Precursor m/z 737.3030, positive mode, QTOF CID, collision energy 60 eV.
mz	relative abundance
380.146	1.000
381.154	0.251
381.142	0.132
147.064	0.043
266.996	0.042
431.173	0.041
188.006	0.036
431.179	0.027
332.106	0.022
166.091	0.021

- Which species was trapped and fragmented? [2M+Na]+
- Elemental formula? C20H23NO5
- Give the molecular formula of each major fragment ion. 380.146 C20H23NNaO5+
- Connectivity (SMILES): c1cc(OC)cc(C(C)NC(=O)CCc2ccc(C(=O)O)cc2)c1OC
